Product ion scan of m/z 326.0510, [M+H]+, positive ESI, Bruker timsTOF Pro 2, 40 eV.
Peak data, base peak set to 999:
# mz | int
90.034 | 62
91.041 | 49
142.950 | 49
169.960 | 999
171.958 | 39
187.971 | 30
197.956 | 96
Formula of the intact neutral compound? C13H16BrN3O2
What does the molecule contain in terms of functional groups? amide; lactam; pyridine; aryl bromide
SMILES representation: CCN(C(=O)c1nc(C)ccc1Br)C1CCNC1=O
